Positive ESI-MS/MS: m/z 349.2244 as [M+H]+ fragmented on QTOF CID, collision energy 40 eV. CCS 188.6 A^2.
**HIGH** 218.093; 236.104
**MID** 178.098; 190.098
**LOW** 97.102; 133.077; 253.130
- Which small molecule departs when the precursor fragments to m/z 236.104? C7H15N
- Determine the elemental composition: C18H28N4O3
- Which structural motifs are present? amide; piperidine; pyrazole
- What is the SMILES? CC1CCCC(OCC(=O)N2CCCC(c3cc(C(N)=O)[nH]n3)C2)C1
